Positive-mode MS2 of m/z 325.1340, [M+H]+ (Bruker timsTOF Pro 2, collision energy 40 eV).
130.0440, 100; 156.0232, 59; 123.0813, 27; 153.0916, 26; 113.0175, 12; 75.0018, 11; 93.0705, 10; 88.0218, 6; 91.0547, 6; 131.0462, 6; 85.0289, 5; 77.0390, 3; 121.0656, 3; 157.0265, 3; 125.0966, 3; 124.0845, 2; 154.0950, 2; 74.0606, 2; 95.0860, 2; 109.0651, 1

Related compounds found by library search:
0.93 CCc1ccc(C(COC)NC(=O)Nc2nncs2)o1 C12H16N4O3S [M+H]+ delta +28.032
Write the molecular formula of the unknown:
C14H20N4O3S
Structural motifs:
methoxy, urea, furan
Which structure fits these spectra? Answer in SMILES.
s1c(CC)nnc1NC(=O)NC(COC)c1ccc(CC)o1
